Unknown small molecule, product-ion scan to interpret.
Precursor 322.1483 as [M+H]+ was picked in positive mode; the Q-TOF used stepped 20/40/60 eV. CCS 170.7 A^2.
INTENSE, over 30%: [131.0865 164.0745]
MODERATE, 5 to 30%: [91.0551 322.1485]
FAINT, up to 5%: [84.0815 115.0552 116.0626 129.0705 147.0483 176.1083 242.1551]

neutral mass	321.1399
precursor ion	C17H24NO3S+
fragments	164.0745 C6H14NO2S+, 147.0483 C6H11O2S+, 131.0865 C10H11+, 129.0705 C10H9+, 116.0626 C9H8+, 91.0551 C7H7+
diagnostic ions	91.0551 = benzyl/tropylium
formula	C17H23NO3S
rdbe	7
groups	amide; benzene ring
smiles	CS(=O)(=O)CC1(CNC(=O)C2CCCc3ccccc32)CC1
